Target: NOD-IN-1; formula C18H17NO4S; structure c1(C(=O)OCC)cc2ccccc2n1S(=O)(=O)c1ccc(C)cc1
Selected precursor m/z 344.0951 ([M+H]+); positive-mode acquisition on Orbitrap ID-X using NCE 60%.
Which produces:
91.0541:100 [C7H7+] | 161.0472:98 [C9H7NO2+] | 109.0647:52 | 144.0444:27 [C9H6NO+] | 115.0416:13 [C8H5N+] | 116.0494:11 [C8H6N+] | 89.0384:10 [C7H5+]
